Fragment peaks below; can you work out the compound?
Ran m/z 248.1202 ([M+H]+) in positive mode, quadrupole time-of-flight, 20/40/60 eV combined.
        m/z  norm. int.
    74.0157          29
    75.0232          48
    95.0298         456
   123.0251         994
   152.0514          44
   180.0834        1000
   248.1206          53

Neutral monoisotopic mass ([M+H]+): 248.1202 - 1.0073 = 247.1129 Da
Mass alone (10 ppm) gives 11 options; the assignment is C13H14FN3O, error +3.4 ppm, RDBE 8.
Diagnostic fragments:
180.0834 C10H11FNO+, loss of C3H4N2
152.0514 C8H7FNO+, loss of C5H8N2
123.0251 C7H4FO+, loss of C6H11N3
95.0298 C6H4F+, loss of C7H11N3O
75.0232 C6H3+, loss of C7H12FN3O
We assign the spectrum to 3-fluoro-N-[3-(1H-imidazol-1-yl)propyl]benzamide, formula C13H14FN3O, SMILES O=C(NCCCn1ccnc1)c1cccc(F)c1.
